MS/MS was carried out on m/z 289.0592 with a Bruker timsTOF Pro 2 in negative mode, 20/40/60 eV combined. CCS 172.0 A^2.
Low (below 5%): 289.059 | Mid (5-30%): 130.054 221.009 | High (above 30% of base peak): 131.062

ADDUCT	[M-H]-
NEUTRAL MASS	290.0660
CANDIDATE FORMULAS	C13H6N8O (+0.1 ppm), C13H14N4S2 (+1.7 ppm), C10H21ClFO2PS (-2.6 ppm), C7H16FN2O7P (-5.0 ppm); 56 CHNOPSFCl formulas within 10 ppm
FORMULA	C13H14N4S2
FRAGMENTS	221.009 C9H7N3S2-
RDBE	9
SMILES	Cc1ccc(Nc2nnc(SCCCC#N)s2)cc1
